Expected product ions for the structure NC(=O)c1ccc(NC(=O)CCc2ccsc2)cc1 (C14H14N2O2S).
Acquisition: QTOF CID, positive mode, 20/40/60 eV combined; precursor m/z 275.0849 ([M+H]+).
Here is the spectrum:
65.038 / 2.4
77.039 / 9.4
92.050 / 17.4
94.041 / 4.2
94.065 / 19.3
97.011 / 48.3
111.026 / 15.3
120.045 / 65.2
121.029 / 2.3
122.037 / 2.7
137.070 / 100.0
258.059 / 4.0
275.085 / 9.4
CCS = 167.3
